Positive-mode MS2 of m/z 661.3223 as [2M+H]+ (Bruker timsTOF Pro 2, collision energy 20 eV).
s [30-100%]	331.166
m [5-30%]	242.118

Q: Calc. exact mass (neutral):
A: 330.1580
Q: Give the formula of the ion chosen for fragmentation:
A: C36H45N4O8+
Q: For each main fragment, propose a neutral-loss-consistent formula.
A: 331.166 C18H23N2O4+; 242.118 C15H16NO2+
Q: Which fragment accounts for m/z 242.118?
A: C15H16NO2+
Q: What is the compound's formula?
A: C18H22N2O4
Q: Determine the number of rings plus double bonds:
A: 9
Q: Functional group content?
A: carboxylic acid; amide; benzene ring
Q: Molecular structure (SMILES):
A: CC(NC(=O)c1ccc(NC(=O)CC2=CCCCC2)cc1)C(=O)O
